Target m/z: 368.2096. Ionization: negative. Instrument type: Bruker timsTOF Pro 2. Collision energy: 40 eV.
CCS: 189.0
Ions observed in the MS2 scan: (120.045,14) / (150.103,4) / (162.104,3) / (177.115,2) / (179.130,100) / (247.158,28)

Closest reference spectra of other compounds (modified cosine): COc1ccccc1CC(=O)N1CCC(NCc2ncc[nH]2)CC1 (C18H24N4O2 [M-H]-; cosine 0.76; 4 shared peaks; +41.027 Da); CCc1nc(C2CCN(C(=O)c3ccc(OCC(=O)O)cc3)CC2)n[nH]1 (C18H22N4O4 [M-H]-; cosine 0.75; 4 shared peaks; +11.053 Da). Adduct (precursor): [M-H]-. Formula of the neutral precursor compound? C20H27N5O2. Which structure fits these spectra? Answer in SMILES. CCc1nc(C2CCN(C(=O)CC(C)NC(=O)c3ccccc3)CC2)n[nH]1. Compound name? N-{4-[4-(5-ethyl-1H-1,2,4-triazol-3-yl)piperidin-1-yl]-4-oxobutan-2-yl}benzamide.
